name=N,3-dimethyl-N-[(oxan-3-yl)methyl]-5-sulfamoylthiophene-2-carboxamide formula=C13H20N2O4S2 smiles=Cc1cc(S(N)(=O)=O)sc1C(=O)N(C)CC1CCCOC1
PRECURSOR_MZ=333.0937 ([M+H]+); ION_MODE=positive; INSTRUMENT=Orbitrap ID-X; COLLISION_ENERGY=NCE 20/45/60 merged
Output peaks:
94.9949 [8] 122.9898 [19] 157.9489 [4] 158.9568 [4] 168.9412 [3] 186.9518 [29] 203.9784 [100] 333.0934 [45]
